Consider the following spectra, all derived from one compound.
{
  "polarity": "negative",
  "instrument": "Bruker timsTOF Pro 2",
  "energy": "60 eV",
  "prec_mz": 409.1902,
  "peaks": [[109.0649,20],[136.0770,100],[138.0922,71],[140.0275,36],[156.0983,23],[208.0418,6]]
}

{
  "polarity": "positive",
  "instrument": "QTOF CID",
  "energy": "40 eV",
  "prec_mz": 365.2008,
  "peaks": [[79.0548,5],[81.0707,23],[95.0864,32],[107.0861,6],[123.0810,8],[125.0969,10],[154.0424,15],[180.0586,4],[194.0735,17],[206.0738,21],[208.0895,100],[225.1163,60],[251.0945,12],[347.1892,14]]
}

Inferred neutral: 364.1920 from 409.1902 as [M+HCOO]-, 364.1935 from 365.2008 as [M+H]+
- Which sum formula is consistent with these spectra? C20H29ClN2O2
- Which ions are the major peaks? from the [M+HCOO]- precursor, 140.0275 C7H7ClN-, 138.0922 C8H12NO-, 136.0770 C8H10NO-, 109.0649 C7H9O-
- Structure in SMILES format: C1C(CNC(=O)CC2CCCCC2O)CCN1c1cc(Cl)ccc1C
- Putative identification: N-{[1-(5-chloro-2-methylphenyl)pyrrolidin-3-yl]methyl}-2-[(1S,2R)-2-hydroxycyclohexyl]acetamide
